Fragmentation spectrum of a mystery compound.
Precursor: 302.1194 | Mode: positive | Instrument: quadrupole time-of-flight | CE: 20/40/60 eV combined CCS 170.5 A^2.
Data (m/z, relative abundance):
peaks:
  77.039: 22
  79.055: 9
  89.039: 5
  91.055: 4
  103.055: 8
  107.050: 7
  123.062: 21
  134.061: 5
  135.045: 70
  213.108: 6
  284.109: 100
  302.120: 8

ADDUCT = [M+H]+
FRAGMENTS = 284.109 C17H15FNO2+; 135.045 C8H7O2+; 123.062 C8H8F+; 79.055 C6H7+; 77.039 C6H5+
NEUTRAL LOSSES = H2O (water) to 284.109
DIAGNOSTIC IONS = 91.055 = benzyl/tropylium, 77.039 = phenyl
FORMULA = C17H16FNO3
RDBE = 10
GROUPS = carboxylic acid; amide; benzene ring; aryl fluoride
NAME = 3-{[2-(2-fluorophenyl)propanamido]methyl}benzoic acid
SMILES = C(=O)(O)c1cccc(CNC(=O)C(C)c2ccccc2F)c1
